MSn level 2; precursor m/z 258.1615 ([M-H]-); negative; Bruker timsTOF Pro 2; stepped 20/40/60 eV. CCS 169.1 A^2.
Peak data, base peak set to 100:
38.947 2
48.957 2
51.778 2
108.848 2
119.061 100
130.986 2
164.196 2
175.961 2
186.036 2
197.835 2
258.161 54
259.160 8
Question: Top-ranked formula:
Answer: C15H21N3O
Question: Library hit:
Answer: 2-cyclopropyl-N-(2,2-dimethylcyclopentyl)pyrimidine-5-carboxamide
Question: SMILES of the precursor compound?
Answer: CC1(C)CCCC1NC(=O)c1cnc(C2CC2)nc1
